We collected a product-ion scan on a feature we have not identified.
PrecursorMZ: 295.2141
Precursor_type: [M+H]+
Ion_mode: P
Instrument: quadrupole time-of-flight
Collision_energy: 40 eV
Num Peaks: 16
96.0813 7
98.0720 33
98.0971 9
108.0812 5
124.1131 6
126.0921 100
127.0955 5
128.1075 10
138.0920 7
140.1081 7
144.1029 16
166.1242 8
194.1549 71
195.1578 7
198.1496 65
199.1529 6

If [M+H]+ is correct, the neutral compound is 295.2141 - 1.0073 = 294.2068 Da.
Note: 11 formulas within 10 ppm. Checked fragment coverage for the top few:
C13H31N2O3P -1.4 ppm, 19%
C8H26N10S +1.9 ppm, 35%
C15H26N4O2 +4.2 ppm, 95%
C10H24F2N8 -8.1 ppm, 15%
C8H23FN10O +9.5 ppm, 87%
C15H26N4O2 accounts for m/z 144.1029 as C7H14NO2+, something the runner-up C8H23FN10O cannot do.
Since C15H26N4O2 explains more fragment intensity than any rival, it was chosen (+4.2 ppm, RDBE 5).
Taking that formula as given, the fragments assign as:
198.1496 C11H20NO2+, loss of C4H7N3
194.1549 C12H20NO+, loss of C3H7N3O
144.1029 C7H14NO2+, loss of C8H13N3
126.0921 C7H12NO+, loss of C8H15N3O
98.0720 C4H8N3+, loss of C11H19NO2
Likely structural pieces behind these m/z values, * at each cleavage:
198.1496 *C1(O)CCCN(CCOC2CCC2)C1
194.1549 *CC1(*)CCCN(CCOC2CCC2)C1
144.1029 *OCCN1CCCC(*)(O)C1
98.0720 *Cc1nncn1C
Name: 1-(2-cyclobutoxyethyl)-3-[(4-methyl-4H-1,2,4-triazol-3-yl)methyl]piperidin-3-ol; Formula: C15H26N4O2; SMILES: Cn1cnnc1CC1(O)CCCN(CCOC2CCC2)C1
